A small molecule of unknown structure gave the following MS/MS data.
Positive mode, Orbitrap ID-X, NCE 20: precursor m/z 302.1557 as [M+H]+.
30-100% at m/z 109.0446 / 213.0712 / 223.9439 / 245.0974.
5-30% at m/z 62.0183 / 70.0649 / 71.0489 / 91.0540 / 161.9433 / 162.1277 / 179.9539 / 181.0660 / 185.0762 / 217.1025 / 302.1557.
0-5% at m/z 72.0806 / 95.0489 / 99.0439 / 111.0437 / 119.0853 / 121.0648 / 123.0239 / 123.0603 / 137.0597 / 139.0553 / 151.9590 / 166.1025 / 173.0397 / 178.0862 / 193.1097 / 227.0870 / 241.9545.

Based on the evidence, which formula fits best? C18H20FNO2
Suggested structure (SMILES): COc1cccc(CNC2CC2)c1OCc1ccccc1F
